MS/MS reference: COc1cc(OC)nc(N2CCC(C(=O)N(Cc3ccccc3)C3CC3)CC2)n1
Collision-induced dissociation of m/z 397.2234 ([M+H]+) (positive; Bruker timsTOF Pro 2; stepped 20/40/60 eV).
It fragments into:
# s [> 30 %]
168.077 [C7H10N3O2+]; 222.124 [C11H16N3O2+]; 250.119 [C12H16N3O3+]; 397.225 [C22H29N4O3+]
# m [5–30 %]
91.054 [C7H7+]; 139.051 [C6H7N2O2+]; 194.093 [C9H12N3O2+]; 220.108 [C11H14N3O2+]
# w [≤ 5 %]
148.112 [C10H14N+]; 206.093 [C10H12N3O2+]; 221.115; 232.109 [C12H14N3O2+]
